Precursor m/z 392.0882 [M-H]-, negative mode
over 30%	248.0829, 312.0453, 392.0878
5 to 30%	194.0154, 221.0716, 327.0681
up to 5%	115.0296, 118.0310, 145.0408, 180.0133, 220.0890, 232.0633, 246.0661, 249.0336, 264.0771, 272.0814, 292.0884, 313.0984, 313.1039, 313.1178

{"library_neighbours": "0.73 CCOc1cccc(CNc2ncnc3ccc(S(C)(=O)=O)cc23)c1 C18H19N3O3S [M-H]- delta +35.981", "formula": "C18H17F2N3O3S", "precursor_ion": "C18H16F2N3O3S-", "fragments": "327.0681 C16H13N3O3S-, 312.0453 C15H10N3O3S-, 248.0829 C15H10N3O-, 246.0661 C15H8N3O-", "rdbe": "11", "smiles": "CS(=O)(=O)c1ccc2ncnc(NCc3cccc(OCC(F)F)c3)c2c1", "instrument": "Bruker timsTOF Pro 2", "collision_energy": "20/40/60 eV combined", "ccs": "195.6"}
